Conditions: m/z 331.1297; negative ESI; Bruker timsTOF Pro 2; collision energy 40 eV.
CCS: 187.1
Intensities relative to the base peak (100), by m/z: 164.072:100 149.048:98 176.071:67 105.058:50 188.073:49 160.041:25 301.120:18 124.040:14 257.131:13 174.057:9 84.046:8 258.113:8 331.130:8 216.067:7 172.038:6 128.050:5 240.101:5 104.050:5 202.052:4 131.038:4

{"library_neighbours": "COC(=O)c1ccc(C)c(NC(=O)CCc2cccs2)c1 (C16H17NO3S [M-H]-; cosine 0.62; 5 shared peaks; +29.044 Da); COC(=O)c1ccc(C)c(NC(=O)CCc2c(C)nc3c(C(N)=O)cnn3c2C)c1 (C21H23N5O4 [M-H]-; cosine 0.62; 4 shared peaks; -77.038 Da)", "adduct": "[M-H]-", "neutral_mass": "332.1372", "formula": "C17H20N2O5", "fragments": "176.071 C10H10NO2-, 164.072 C9H10NO2-, 105.058 C7H7N-", "rdbe": "9", "smiles": "COC(=O)c1ccc2c(c1)CCC(NC(=O)C1(C)COC1)C(=O)N2"}
